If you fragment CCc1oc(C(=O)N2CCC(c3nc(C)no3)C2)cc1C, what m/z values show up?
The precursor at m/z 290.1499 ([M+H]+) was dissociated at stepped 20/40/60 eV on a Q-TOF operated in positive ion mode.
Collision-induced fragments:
mz,intensity
79.0558,4
81.0710,5
122.0371,2
137.0604,100
180.0774,19
290.1504,17
Collision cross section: 170.9
